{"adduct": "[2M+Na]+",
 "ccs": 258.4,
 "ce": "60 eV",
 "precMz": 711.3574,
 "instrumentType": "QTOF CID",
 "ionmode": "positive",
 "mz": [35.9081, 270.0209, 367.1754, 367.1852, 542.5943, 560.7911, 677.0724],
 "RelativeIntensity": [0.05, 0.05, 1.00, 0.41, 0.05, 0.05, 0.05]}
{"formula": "C18H24N4O3"}
